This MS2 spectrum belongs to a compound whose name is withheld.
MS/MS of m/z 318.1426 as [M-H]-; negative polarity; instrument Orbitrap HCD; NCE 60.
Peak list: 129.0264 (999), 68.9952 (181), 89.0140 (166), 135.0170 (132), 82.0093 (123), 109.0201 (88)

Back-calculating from [M-H]-, 318.1426 + 1.0073 yields a neutral mass of 319.1499 Da.
16 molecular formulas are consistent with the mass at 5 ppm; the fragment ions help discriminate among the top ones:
C12H25N5OS2 -0.6 ppm, 67%
C17H19F2N3O +0.8 ppm, 81%
C14H20F3N3O2 -2.8 ppm, 100%
C15H24F2NO2P -4.4 ppm, 74%
C20H18FN3 +4.4 ppm, 22%
Checked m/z 68.9952 again - fits CF3- under C14H20F3N3O2, nothing fits under C17H19F2N3O.
Best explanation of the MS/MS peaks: C14H20F3N3O2 (-2.8 ppm, RDBE 5).
Fragment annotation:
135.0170 C4H2F3N2-, loss of C10H17NO2
129.0264 C5H3F2N2-, loss of C9H16FNO2
109.0201 C5H2FN2-, loss of C9H17F2NO2
89.0140 C5HN2-, loss of C9H18F3NO2
68.9952 CF3-, loss of C13H19N3O2
Substructures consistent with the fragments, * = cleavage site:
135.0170 *n1ccc(C(F)(F)F)n1
68.9952 *C(F)(F)F
The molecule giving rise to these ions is CC1(C)CC(NC(=O)Cn2ccc(C(F)(F)F)n2)C(C)(C)O1 (C14H20F3N3O2).
